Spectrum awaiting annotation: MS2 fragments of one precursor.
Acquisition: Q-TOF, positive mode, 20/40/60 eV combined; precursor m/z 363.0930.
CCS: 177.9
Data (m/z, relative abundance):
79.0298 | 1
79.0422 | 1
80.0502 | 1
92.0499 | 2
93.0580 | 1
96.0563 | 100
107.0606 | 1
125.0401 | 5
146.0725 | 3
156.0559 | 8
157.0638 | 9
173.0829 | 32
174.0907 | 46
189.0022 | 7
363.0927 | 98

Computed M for [M+H]+: 363.0930 - 1.0073 = 362.0857
Formula: C16H15FN4O3S, +2.3 ppm, RDBE 11 (one of 130 candidates at 10 ppm).
Proposed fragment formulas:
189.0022 C7H6FO3S+, loss of C9H10N4
156.0559 C9H6N3+, loss of C7H10FNO3S
125.0401 C7H6FO+, loss of C9H10N4O2S
Cleavage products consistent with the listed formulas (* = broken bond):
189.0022 *S(=O)(=O)c1ccc(F)c(OC)c1
156.0559 *c1ccnn1Cc1ccccn1
125.0401 *c1ccc(F)c(OC)c1
The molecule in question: 4-fluoro-3-methoxy-N-{1-[(pyridin-2-yl)methyl]-1H-pyrazol-5-yl}benzene-1-sulfonamide (C16H15FN4O3S), SMILES COc1cc(S(=O)(=O)Nc2ccnn2Cc2ccccn2)ccc1F.
